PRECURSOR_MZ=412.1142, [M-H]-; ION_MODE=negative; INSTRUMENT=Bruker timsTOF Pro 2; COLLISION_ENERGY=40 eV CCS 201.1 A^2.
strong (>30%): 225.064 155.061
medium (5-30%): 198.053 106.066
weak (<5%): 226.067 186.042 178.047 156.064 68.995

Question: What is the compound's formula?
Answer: C19H14F3N7O
Question: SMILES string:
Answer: Cc1cccc(-n2ncc(C(=O)Nc3ccc(-n4nccn4)nc3)c2C(F)(F)F)c1
